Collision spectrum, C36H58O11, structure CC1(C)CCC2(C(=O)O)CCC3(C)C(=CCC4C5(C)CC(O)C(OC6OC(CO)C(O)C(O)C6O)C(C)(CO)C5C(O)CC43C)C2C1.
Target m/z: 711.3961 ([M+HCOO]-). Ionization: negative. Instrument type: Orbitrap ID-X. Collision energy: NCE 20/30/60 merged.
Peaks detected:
665.389:100[C36H57O11-] 59.013:91[C2H3O2-] 71.014:69[C3H3O2-] 101.024:51[C4H5O3-] 503.337:35[C30H47O6-] 113.024:32[C5H5O3-]
